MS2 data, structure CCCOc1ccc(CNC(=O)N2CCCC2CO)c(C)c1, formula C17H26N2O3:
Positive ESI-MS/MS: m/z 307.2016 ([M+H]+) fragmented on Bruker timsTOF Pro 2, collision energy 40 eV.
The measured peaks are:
moz:77.038 | I:0.02 | ion:C6H5+ / moz:84.081 | I:0.19 | ion:C5H10N+ / moz:85.065 | I:0.05 | ion:C5H9O+ / moz:102.092 | I:0.05 | ion:C5H12NO+ / moz:121.065 | I:1.00 | ion:C8H9O+ / moz:128.071 | I:0.97 | ion:C6H10NO2+ / moz:163.112 | I:0.07 | ion:C11H15O+.
Ion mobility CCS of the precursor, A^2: 185.7
